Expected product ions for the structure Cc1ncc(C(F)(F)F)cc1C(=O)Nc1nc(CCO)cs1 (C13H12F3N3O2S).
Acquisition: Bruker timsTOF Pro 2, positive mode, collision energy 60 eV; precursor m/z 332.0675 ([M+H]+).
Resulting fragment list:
85.012/6; 91.042/20; 113.021/21; 120.025/10; 127.033/10; 133.027/17
140.031/71; 148.032/4; 153.013/7; 160.038/100; 162.053/6; 188.033/7
Ion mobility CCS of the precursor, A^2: 173.8
